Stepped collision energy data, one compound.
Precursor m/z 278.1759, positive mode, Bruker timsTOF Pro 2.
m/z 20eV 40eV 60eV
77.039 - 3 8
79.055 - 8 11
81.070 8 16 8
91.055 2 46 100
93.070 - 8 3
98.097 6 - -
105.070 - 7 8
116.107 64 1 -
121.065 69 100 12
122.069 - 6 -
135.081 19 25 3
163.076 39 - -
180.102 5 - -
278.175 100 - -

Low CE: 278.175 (C16H24NO3+) most intense. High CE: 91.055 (C7H7+) most intense.
Adduct: [M+H]+
Fragments: 163.076 C10H11O2+, 135.081 C9H11O+, 121.065 C8H9O+, 116.107 C6H14NO+, 91.055 C7H7+, 81.070 C6H9+, 79.055 C6H7+
Formula: C16H23NO3
Name: N-(4-hydroxycyclohexyl)-3-(2-methoxyphenyl)propanamide
Smiles: COc1ccccc1CCC(=O)NC1CCC(O)CC1
